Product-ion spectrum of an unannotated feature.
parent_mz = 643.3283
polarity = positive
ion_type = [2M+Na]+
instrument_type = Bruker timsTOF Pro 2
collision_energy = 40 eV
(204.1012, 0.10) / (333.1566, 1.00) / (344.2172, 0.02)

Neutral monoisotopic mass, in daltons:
310.1681
State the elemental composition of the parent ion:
C38H44N4NaO4+
Fragment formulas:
333.1566 C19H22N2NaO2+; 204.1012 C12H14NO2+
Deduce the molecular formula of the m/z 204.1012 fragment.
C12H14NO2+
Top-ranked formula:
C19H22N2O2
DBE:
10
Key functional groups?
amide; benzene ring
Structure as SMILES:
CN(C(=O)CCCC(=O)N(C)c1ccccc1)c1ccccc1
What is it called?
N,N'-dimethyl-N,N'-diphenylpentanediamide
